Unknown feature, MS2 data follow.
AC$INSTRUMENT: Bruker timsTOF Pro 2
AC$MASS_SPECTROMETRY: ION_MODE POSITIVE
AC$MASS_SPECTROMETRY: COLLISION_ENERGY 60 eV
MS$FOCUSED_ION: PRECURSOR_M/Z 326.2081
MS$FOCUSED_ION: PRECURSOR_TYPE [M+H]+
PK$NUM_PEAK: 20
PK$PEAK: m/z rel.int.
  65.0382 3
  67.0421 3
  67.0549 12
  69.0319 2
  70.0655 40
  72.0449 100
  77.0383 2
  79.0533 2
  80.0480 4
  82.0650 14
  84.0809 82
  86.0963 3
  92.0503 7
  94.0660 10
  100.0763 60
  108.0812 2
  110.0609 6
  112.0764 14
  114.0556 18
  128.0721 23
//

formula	C16H27N3O4
smiles	CCN(CC)C(=O)N1CCCC(C(=O)N(CC(=O)O)C2CC2)C1
